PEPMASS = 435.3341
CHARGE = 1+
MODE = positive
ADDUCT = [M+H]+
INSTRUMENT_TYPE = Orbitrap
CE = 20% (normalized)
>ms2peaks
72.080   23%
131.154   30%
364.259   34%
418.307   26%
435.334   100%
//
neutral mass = 434.3257
precursor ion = C24H43N4O3+
fragments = 418.307 C24H40N3O3+, 364.259 C20H34N3O3+, 131.154 C7H19N2+, 72.080 C4H10N+
neutral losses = H3N (ammonia) to 418.307
formula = C24H42N4O3
rdbe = 6
class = Carboxylic acids and derivatives / Amino acids, peptides, and analogues
groups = amide; phenol; primary amine; secondary amine; benzene ring; long alkyl chain
name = Philanthotoxin-74
smiles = CCCC(=O)NC(Cc1ccc(O)cc1)C(=O)NCCCCCCCNCCCCN
